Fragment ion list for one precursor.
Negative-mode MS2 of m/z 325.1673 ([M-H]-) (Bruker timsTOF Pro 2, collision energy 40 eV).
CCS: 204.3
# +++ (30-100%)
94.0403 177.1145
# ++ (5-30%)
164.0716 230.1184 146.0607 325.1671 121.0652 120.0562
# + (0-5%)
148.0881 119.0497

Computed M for [M-H]-: 325.1673 + 1.0073 = 326.1746
Mass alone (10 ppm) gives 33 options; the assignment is C18H22N4O2, error +0.9 ppm, RDBE 10.
Fragment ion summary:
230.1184 C14H16NO2-, loss of C4H5N3
177.1145 C9H13N4-, loss of C9H8O2
164.0716 C9H10NO2-, loss of C9H11N3
146.0607 C9H8NO-, loss of C9H13N3O
94.0403 C4H4N3-, loss of C14H17NO2
Result: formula C18H22N4O2, SMILES CCc1ccc(C(=O)N2CCC(Nc3cccnn3)CC2)c(O)c1
